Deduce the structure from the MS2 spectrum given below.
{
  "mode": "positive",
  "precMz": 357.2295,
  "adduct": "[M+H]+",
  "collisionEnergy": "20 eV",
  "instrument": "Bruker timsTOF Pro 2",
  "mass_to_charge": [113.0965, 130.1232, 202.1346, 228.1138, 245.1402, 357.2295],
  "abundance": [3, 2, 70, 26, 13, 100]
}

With [M+H]+ as the ion type, we get M = 357.2295 - 1.0073 = 356.2222.
Mass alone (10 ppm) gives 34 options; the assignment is C20H28N4O2, error +2.8 ppm, RDBE 9.
Working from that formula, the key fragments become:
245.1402 C13H17N4O+, loss of C7H12O
228.1138 C13H14N3O+, loss of C7H15NO
202.1346 C12H16N3+, loss of C8H13NO2
113.0965 C7H13O+, loss of C13H16N4O
Each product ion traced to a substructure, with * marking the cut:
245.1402 *NC(=O)Nc1cc(C)n(-c2cc(C)cc(C)c2)n1
228.1138 *C(=O)Nc1cc(C)n(-c2cc(C)cc(C)c2)n1
202.1346 *Nc1cc(C)n(-c2cc(C)cc(C)c2)n1
113.0965 *C(C)C1CCOCC1
Final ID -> Cc1cc(C)cc(-n2nc(NC(=O)NC(C)C3CCOCC3)cc2C)c1 | C20H28N4O2
